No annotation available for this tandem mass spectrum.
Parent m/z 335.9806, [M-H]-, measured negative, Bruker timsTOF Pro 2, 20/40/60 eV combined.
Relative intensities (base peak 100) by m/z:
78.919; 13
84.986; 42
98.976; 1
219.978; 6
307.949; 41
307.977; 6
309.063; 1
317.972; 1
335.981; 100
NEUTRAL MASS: 336.9884
PRECURSOR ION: C13H11BrN3OS-
FRAGMENTS: 307.949 C11H7BrN3OS-, 219.978 C10H7BrN-, 84.986 C2HN2S-, 78.919 Br-
NEUTRAL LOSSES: C2H4 (ethylene) to 307.949
DIAGNOSTIC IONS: 78.919 = bromide
FORMULA: C13H12BrN3OS
RDBE: 9
GROUPS: amide; benzene ring; aryl bromide
SMILES: O=C(NC1(c2cccc(Br)c2)CCC1)c1cnns1
